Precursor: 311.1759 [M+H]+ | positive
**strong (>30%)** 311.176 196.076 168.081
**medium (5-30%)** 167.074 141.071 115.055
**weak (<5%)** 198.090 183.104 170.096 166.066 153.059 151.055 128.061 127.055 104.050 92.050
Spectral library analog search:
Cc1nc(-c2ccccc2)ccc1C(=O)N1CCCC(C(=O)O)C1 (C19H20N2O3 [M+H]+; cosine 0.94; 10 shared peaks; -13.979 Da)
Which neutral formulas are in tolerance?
C19H22N2O2 (+1.6 ppm), C9H20F2N8O2 (+2.9 ppm), C11H27ClN6S (-6.5 ppm), C14H28FO4P (-7.4 ppm), C17H21F3N2 (+9.5 ppm); 25 CHNOPSFCl formulas within 10 ppm
Which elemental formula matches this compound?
C19H22N2O2
Substructure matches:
amide, benzene ring, pyridine
Top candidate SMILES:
O1CCCC1CCNC(=O)c1ccc(-c2ccccc2)nc1C
Instrument:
Bruker timsTOF Pro 2
CE:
20/40/60 eV combined
CCS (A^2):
181.5
